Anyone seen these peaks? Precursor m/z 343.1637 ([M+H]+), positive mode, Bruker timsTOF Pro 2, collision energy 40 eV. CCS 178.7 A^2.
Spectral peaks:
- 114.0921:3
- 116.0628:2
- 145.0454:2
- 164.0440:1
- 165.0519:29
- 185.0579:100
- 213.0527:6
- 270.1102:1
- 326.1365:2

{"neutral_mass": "342.1555", "precursor_ion": "C17H22F3N2O2+", "formula": "C17H21F3N2O2", "groups": "amide; primary amine; benzene ring; trifluoromethyl", "smiles": "NCC1CN(C(=O)C2(c3ccc(C(F)(F)F)cc3)CC2)CCCO1"}
